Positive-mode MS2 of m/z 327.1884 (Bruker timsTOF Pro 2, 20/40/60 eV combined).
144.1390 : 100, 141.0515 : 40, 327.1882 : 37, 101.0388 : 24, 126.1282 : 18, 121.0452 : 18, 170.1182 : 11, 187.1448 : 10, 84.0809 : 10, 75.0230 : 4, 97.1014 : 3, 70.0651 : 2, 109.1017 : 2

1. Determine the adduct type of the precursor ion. [M+H]+
2. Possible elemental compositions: C18H28FO2P (+0.1 ppm), C17H24F2N2O2 (+1.7 ppm), C20H26N2S (-1.7 ppm), C12H25ClF2N6 (+4.3 ppm); 30 CHNOPSFCl formulas within 10 ppm
3. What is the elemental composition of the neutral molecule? C17H24F2N2O2
4. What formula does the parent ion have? C17H25F2N2O2+
5. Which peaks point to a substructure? 84.0809 = tetrahydropyridinium (piperidine type)
6. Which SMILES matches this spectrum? CCC1(CO)CCN(C(=O)NC(C)c2ccc(F)cc2F)CC1
